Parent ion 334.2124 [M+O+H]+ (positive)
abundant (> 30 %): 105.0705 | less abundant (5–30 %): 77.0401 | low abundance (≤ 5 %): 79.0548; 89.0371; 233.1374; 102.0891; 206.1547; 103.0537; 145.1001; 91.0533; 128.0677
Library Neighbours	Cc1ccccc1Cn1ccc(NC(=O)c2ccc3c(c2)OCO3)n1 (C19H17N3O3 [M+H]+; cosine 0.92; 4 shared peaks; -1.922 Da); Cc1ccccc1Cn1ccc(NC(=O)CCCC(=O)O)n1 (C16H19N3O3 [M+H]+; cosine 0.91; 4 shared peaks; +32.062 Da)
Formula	C18H27N3O2
Precursor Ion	C18H28N3O3+
Fragments	105.0705 C8H9+, 77.0401 C6H5+
Diagnostic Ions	77.0401 = phenyl
Rdbe	7
Smiles	Cc1ccc(CN2CCC(NC(=O)N3CCC(O)CC3)C2)cc1
Instrument	Bruker timsTOF Pro 2
Collision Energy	40 eV
Ccs	185.8
